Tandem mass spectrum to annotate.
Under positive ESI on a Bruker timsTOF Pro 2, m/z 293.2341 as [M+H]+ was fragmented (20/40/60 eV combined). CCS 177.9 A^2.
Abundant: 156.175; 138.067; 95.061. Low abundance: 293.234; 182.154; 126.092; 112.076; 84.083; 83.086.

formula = C16H28N4O
smiles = CC(C)CCC1CCCCN1C(=O)NCc1nccn1C
name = N-[(1-methyl-1H-imidazol-2-yl)methyl]-2-(3-methylbutyl)piperidine-1-carboxamide
